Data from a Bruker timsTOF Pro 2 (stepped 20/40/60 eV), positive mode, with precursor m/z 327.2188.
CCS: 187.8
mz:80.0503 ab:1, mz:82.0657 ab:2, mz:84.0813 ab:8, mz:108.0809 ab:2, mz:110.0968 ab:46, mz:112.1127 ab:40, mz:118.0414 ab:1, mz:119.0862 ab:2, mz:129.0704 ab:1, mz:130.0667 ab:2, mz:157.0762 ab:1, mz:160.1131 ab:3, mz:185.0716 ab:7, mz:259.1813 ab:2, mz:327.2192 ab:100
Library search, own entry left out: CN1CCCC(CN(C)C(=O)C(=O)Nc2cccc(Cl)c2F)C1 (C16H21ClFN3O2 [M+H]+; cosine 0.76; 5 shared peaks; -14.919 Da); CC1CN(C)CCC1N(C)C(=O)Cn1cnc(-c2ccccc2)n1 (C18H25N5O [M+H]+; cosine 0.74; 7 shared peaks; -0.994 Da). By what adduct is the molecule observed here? [M+H]+. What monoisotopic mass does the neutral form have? 326.2107. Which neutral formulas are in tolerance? C19H26N4O (+2.6 ppm), C9H27FN10S (-3.0 ppm), C18H31ClN2O (-3.0 ppm); 20 CHNOPSFCl formulas within 10 ppm. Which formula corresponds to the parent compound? C19H26N4O. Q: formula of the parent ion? C19H27N4O+. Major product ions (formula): 185.0716 C11H9N2O+, 112.1127 C7H14N+, 110.0968 C7H12N+, 84.0813 C5H10N+. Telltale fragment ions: 84.0813 = tetrahydropyridinium (piperidine type). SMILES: n1(Cc2ccc(C(=O)N(C)C3CCN(CC)CC3)cc2)ccnc1.
